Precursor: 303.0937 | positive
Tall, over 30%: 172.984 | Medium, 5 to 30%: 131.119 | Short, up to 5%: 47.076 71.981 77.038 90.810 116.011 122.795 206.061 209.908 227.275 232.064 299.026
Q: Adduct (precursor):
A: [M+H]+
Q: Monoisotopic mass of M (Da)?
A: 302.0871
Q: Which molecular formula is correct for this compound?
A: C11H18N4O2S2
Q: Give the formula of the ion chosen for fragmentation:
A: C11H19N4O2S2+
Q: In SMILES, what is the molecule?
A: CCCNC(=O)CN(C)C(=O)CSc1nnc(C)s1
Q: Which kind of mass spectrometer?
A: Bruker timsTOF Pro 2
Q: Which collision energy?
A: 20 eV
Q: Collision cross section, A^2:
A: 158.7
